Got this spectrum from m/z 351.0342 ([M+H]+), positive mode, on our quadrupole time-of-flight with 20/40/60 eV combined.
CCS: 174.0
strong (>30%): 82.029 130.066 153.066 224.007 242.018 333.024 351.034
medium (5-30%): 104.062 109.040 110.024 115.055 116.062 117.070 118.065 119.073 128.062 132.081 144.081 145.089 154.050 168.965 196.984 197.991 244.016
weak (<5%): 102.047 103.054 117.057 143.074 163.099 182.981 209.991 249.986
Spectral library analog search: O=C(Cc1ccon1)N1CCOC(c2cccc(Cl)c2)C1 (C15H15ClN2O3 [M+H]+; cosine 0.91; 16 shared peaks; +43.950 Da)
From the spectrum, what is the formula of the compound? C15H15BrN2O3
Which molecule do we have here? 1-[2-(3-bromophenyl)morpholin-4-yl]-2-(1,2-oxazol-3-yl)ethan-1-one
Molecular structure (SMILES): O=C(Cc1ccon1)N1CCOC(c2cccc(Br)c2)C1
